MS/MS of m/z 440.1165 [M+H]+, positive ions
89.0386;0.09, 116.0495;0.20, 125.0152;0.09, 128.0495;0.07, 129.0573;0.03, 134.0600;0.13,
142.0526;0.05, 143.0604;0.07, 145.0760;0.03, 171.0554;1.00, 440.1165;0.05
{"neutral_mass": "439.1088", "candidate_formulas": "C12H26FN3O9S2 (-0.5 ppm), C26H18ClN3O2 (+1.1 ppm), C16H30Cl2F2NO2PS (+2.8 ppm), C17H22F4N3O2PS (-3.2 ppm), C18H22ClF4N3OS (-3.6 ppm); 123 CHNOPSFCl formulas within 5 ppm", "formula": "C26H18ClN3O2", "fragments": "171.0554 C10H7N2O+; 125.0152 C7H6Cl+; 116.0495 C8H6N+", "diagnostic_ions": "125.0152 = chlorobenzyl", "smiles": "O=C(Nc1ccc2ncccc2c1)C(=O)c1cn(Cc2ccc(Cl)cc2)c2ccccc12", "name": "Entasobulin", "instrument": "Orbitrap ID-X, MSn scans merged into one pseudo-MS2", "collision_energy": "NCE 20/40/45/60 merged"}
